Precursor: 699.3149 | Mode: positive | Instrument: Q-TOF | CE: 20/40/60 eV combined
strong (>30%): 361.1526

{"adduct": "[2M+Na]+", "neutral_mass": "338.1630", "formula": "C20H22N2O3", "fragments": "361.1526 C20H22N2NaO3+"}
